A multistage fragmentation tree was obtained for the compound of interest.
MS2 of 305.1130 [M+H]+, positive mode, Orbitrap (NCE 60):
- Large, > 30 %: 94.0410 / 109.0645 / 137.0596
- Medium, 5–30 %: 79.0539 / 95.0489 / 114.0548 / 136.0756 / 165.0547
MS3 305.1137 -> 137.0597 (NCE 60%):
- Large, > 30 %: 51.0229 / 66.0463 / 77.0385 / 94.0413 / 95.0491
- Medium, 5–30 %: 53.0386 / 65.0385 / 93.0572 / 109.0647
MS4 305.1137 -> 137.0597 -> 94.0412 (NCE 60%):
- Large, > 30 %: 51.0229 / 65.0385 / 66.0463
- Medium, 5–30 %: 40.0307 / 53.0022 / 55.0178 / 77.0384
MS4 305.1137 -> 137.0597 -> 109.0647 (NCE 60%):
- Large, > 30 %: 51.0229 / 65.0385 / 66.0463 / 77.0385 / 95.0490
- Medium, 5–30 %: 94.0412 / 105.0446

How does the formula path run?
C15H17N2O5+ -(C7H8N2O3)-> C8H9O2+ -(C2H3O)-> C6H6O+
C15H17N2O5+ -(C7H8N2O3)-> C8H9O2+ -(CO)-> C7H9O+
Deduce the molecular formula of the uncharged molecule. C15H16N2O5. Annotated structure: COc1ccc(C(NC(=O)Cc2cc(C)on2)C(=O)O)cc1.
